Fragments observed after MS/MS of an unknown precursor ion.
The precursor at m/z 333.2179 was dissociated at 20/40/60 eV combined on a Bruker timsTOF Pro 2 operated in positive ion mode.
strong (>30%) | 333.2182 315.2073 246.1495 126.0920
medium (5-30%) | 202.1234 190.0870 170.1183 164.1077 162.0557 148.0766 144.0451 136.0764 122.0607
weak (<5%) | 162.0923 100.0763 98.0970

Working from [M+H]+: M = 333.2179 - 1.0073 = 332.2106 Da.
Candidates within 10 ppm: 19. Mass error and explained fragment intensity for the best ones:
C19H28N2O3 +1.9 ppm, 100%
C13H29N6O2P +5.0 ppm, 79%
C12H25FN8O2 +6.5 ppm, 84%
C15H24N8O +10.0 ppm, 68%
Best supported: C19H28N2O3, mass error +1.9 ppm, RDBE 7.
Peak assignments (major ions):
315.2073 C19H27N2O2+, loss of water (H2O)
246.1495 C15H20NO2+, loss of morpholine (C4H9NO)
202.1234 C13H16NO+, loss of C6H13NO2
170.1183 C9H16NO2+, loss of C10H13NO
164.1077 C10H14NO+, loss of C9H15NO2
162.0557 C9H8NO2+, loss of C10H21NO
136.0764 C8H10NO+, loss of C11H19NO2
126.0920 C7H12NO+, loss of C12H17NO2
122.0607 C7H8NO+, loss of C12H21NO2
The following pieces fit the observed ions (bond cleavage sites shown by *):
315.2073 *c1cccc2c1N(C(=O)CCCCN1CCOCC1)CCC2C
246.1495 *CCCCC(=O)N1CCC(C)c2cccc(O)c21
202.1234 *CCC(=O)N1CCC(C)c2cccc(*)c21
170.1183 *C(=O)CCCCN1CCOCC1
ID: CC1CCN(C(=O)CCCCN2CCOCC2)c2c(O)cccc21  FORMULA: C19H28N2O3
